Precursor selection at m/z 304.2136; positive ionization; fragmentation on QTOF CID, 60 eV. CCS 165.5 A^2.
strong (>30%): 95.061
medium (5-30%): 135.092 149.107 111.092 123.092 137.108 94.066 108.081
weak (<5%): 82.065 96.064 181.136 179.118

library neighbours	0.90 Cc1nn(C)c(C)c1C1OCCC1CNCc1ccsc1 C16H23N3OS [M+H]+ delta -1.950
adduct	[M+H]+
candidate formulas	C16H25N5O (+1.4 ppm), C16H33NS2 (+2.9 ppm), C15H30ClN3O (-4.7 ppm), C15H29NO5 (+5.8 ppm); 8 CHNOPSFCl formulas within 10 ppm
formula	C16H25N5O
fragments	149.107 C9H13N2+, 135.092 C8H11N2+, 95.061 C5H7N2+
rdbe	7
smiles	Cc1nn(C)c(C)c1C1OCCC1CNCc1cnn(C)c1
